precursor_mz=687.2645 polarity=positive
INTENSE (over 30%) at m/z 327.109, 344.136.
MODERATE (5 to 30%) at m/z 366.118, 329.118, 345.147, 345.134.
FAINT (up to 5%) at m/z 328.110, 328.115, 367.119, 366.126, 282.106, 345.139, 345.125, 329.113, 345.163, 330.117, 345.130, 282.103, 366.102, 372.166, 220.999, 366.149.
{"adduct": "[2M+H]+", "neutral_mass": "343.1281", "formula": "C16H17N5O4", "fragments": "327.109 C16H15N4O4+", "name": "(3aS,6aR)-2-{3-carbamoylpyrazolo[1,5-a]pyrimidine-7-carbonyl}-octahydrocyclopenta[c]pyrrole-3a-carboxylic acid", "smiles": "NC(=O)c1cnn2c(C(=O)N3CC4CCCC4(C(=O)O)C3)ccnc12", "instrument": "Bruker timsTOF Pro 2", "collision_energy": "stepped 20/40/60 eV", "ccs": "258.1"}
